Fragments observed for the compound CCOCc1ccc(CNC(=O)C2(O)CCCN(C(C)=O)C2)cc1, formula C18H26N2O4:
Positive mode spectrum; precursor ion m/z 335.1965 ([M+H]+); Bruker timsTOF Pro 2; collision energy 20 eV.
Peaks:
# large (>30%)
289.1551 [C16H21N2O3+]
# medium (5-30%)
293.1866 [C16H25N2O3+], 247.1447 [C14H19N2O2+], 149.0974 [C10H13O+], 127.0876 [C6H11N2O+], 120.0817 [C8H10N+]
# small (<5%)
335.1973 [C18H27N2O4+], 229.1346 [C14H17N2O+], 169.0985 [C8H13N2O2+], 142.0872 [C7H12NO2+], 100.0767 [C5H10NO+]
Ion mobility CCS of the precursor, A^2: 170.8
